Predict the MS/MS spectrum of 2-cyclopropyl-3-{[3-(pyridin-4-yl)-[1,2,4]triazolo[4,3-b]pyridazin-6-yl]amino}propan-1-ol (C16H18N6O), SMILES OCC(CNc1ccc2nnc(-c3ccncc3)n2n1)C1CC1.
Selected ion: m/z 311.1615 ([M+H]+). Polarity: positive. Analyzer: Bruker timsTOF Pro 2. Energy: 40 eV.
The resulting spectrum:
>30%: [169.064, 198.078, 212.081, 213.088, 225.089, 311.162]
5-30%: [79.041, 91.041, 105.045, 197.069, 239.102, 251.104, 253.118, 265.119, 281.153]
<5%: [93.044]
